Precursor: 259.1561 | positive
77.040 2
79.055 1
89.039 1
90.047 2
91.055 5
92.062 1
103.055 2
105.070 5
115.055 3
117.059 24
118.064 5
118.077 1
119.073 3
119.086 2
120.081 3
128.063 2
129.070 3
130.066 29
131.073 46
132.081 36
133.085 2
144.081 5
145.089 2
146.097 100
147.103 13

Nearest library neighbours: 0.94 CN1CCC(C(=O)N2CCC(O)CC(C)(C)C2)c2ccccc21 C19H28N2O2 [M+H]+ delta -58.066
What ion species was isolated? [M+H]+
State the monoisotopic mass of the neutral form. 258.1481
Provide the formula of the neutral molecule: C14H18N4O
Proposed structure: Cc1ccc2c(c1)CCCN2Cc1nn(C)c(=O)[nH]1
MS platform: Bruker timsTOF Pro 2
Collision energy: 60 eV
CCS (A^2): 161.7
